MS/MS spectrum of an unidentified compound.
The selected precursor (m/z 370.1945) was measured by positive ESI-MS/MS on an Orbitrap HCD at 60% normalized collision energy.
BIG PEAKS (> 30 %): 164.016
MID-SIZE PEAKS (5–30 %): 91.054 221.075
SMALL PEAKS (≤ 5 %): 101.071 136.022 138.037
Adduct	[M+H]+
Neutral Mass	369.1875
Precursor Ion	C21H28N3OS+
Fragments	221.075 C11H13N2OS+; 164.016 C8H6NOS+; 91.054 C7H7+
Diagnostic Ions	91.054 = benzyl/tropylium
Formula	C21H27N3OS
Rdbe	10
Class	Organoheterocyclic compounds / Thienopyrroles
Groups	amide, tertiary amine, benzene ring, thiophene
Smiles	N(CCCN(Cc1ccccc1)C(C)C)C(=O)c1cc2sccc2n1C
